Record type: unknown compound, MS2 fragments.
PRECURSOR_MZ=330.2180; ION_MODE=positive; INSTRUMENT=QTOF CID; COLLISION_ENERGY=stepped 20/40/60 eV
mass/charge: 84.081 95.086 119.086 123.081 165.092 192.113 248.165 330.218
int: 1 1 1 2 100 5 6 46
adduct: [M+H]+
formula: C19H27N3O2
smiles: Cc1cnn(C2CCCN(C(=O)c3cc(C(C)(C)C)oc3C)C2)c1
name: 1-(5-tert-butyl-2-methylfuran-3-carbonyl)-3-(4-methyl-1H-pyrazol-1-yl)piperidine
